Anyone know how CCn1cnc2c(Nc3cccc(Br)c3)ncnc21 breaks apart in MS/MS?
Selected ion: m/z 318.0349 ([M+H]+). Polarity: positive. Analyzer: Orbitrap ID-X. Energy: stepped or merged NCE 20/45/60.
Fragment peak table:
# mass,norm. int.
184.0743,24
210.0774,556
211.0853,62
238.1087,262
290.0037,140
318.0348,1000
